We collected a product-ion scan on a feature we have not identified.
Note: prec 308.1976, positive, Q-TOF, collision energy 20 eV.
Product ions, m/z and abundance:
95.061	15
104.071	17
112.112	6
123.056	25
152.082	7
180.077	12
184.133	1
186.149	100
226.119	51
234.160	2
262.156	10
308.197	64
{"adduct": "[M+H]+", "formula": "C16H25N3O3", "rdbe": "6", "smiles": "CCOC(=O)CN(C(=O)Cc1cnn(C)c1)C1CCCCC1"}
